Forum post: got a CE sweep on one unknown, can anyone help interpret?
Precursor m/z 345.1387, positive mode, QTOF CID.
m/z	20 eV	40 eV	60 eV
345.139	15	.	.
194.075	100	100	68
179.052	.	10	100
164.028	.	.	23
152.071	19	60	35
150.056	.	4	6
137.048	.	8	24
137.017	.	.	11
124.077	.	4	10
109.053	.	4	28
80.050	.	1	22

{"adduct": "[M+H]+", "formula": "C17H20N4O2S", "smiles": "CCc1cc2c(N(C)Cc3c[nH]c(C)c(OC)c3=O)ncnc2s1"}
